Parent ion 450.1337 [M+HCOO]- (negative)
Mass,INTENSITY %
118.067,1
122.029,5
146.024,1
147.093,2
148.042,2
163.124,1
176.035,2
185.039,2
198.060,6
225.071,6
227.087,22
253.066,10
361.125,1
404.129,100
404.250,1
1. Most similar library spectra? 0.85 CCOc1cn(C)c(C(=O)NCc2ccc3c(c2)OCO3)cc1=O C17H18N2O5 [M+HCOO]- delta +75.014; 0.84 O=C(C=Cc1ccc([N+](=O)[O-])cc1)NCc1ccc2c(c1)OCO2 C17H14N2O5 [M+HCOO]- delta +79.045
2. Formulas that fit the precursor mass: C19H23N3O5S (-0.9 ppm), C19H26ClF2NO2S (+3.5 ppm), C10H26Cl2N9O2P (+7.6 ppm); 144 CHNOPSFCl formulas within 10 ppm
3. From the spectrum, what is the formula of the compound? C19H23N3O5S
4. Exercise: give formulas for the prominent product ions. 404.129 C19H22N3O5S-, 198.060 C9H12NO2S-, 122.029 C3H8NO2S-
5. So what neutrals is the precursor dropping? CH2O2 (formic acid from the adduct) to 404.129
6. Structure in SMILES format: CC(C)NS(=O)(=O)c1cccc(CNC(=O)NCc2ccc3c(c2)OCO3)c1
7. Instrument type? Bruker timsTOF Pro 2
8. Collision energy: 20/40/60 eV combined
9. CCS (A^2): 202.2
